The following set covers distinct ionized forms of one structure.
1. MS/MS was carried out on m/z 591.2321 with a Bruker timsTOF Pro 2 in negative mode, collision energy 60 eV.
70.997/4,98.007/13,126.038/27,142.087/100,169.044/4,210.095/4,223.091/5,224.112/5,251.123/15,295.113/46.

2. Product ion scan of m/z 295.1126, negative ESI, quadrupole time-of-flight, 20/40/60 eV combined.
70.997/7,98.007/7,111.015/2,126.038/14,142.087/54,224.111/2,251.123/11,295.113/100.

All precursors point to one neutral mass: 296.1197 from 591.2321 as [2M-H]-, 296.1199 from 295.1126 as [M-H]-.
FORMULA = C14H20N2O3S
FRAGMENTS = from the [M-H]- precursor, 251.123 C13H19N2OS-; 142.087 C7H12NO2-; 126.038 C6H8NS-; 98.007 C4H4NS-
NAME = 2-{1-[3-(4-methyl-1,3-thiazol-5-yl)propanoyl]piperidin-4-yl}acetic acid
SMILES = Cc1ncsc1CCC(=O)N1CCC(CC(=O)O)CC1
